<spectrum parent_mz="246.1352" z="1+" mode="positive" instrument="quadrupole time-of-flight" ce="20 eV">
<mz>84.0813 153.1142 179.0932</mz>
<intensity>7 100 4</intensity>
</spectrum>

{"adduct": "[M+H]+", "formula": "C12H15N5O", "smiles": "O=C(c1ccc[nH]1)N1CCCCC1c1nc[nH]n1"}
